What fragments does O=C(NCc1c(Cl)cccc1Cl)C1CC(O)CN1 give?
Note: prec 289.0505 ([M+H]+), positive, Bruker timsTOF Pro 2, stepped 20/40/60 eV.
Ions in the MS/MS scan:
86.0603:100 289.0510:69 158.9771:36 176.0034:15 68.0497:7 123.0003:3
